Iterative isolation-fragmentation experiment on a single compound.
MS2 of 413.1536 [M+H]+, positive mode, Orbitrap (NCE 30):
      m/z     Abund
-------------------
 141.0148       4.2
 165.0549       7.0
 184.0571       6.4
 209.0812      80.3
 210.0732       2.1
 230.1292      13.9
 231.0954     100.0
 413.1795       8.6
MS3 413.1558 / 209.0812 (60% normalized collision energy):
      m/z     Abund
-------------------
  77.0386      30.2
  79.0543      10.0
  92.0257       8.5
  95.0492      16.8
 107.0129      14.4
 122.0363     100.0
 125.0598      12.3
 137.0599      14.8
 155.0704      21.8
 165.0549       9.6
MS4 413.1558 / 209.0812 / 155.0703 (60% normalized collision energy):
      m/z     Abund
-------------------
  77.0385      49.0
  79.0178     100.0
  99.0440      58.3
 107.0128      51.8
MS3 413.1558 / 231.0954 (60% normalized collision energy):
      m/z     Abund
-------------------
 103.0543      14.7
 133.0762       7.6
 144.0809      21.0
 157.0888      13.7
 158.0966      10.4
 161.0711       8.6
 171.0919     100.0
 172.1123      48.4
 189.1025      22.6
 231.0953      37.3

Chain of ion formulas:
C22H25N2O4S+, minus C11H12N2S gives C11H13O4+, minus C3H2O gives C8H11O3+
C22H25N2O4S+, minus C9H10O4 gives C13H15N2S+
formula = C22H24N2O4S
smiles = COc1cc(OC)cc(C(=O)OCCSc2nc(C)c3cc(C)c(C)cc3n2)c1
name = 2-[(4,6,7-trimethyl-2-quinazolinyl)sulfanyl]ethyl 3,5-dimethoxybenzoate
